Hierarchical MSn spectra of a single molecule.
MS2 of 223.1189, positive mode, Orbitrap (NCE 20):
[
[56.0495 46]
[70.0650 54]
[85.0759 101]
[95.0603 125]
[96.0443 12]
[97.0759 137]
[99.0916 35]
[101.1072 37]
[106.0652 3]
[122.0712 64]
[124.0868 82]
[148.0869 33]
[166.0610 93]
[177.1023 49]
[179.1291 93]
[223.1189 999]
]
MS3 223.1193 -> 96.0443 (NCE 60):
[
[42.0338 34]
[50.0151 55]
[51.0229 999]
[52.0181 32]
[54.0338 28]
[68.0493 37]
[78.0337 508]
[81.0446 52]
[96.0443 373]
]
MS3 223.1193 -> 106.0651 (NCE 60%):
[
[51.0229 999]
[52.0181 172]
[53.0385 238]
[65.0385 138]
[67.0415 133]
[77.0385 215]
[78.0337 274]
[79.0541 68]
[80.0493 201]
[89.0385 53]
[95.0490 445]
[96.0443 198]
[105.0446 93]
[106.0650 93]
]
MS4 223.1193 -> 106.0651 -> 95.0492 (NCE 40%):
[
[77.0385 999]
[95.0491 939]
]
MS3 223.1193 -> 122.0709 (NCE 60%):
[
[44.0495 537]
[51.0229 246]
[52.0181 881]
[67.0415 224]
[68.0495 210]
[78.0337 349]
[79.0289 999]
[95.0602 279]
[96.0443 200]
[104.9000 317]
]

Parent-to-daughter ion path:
C10H15N4O2+ -(C4H7NO2)-> C6H8N3+
ADDUCT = [M+H]+
FORMULA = C10H14N4O2
SMILES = c1cc(N2CCN(C)CC2)nnc1C(=O)O
